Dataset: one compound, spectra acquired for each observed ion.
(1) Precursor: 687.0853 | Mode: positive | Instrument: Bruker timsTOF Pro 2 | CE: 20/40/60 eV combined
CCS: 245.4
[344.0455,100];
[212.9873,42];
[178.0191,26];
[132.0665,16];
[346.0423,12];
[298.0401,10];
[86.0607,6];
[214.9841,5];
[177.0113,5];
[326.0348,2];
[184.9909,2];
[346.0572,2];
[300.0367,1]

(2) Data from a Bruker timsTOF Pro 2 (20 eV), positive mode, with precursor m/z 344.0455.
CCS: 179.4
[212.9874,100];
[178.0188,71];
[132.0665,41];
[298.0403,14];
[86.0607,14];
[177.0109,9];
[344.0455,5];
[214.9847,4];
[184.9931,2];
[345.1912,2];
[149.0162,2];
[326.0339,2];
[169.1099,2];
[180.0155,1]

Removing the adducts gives 343.0390 from 687.0853 as [2M+H]+, 343.0382 from 344.0455 as [M+H]+.
- Which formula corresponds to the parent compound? C15H15Cl2NO4
- Major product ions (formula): from the [M+H]+ precursor, 298.0403 C14H14Cl2NO2+; 212.9874 C10H7Cl2O+; 177.0109 C10H6ClO+; 132.0665 C5H10NO3+; 86.0607 C4H8NO+
- Compound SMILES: O=C(O)C1COCCN1C(=O)C1CC1c1ccc(Cl)c(Cl)c1
